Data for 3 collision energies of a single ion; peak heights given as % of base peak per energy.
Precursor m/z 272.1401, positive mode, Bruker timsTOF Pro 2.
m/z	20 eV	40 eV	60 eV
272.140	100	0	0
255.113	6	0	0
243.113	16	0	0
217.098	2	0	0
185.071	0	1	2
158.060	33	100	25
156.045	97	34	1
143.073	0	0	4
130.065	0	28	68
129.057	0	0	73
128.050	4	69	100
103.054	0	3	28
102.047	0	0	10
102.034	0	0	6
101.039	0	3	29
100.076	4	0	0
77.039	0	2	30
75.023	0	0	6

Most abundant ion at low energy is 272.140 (C15H18N3O2+); at high energy it is 128.050 (C9H6N+).
Adduct	[M+H]+
Fragments	243.113 C14H15N2O2+, 158.060 C10H8NO+, 156.045 C10H6NO+, 130.065 C9H8N+, 129.057 C9H7N+, 128.050 C9H6N+, 77.039 C6H5+
Formula	C15H17N3O2
Smiles	NCC1CN(C(=O)c2cccc3ncccc23)CCO1
Name	1-[4-(quinoline-5-carbonyl)morpholin-2-yl]methanamine
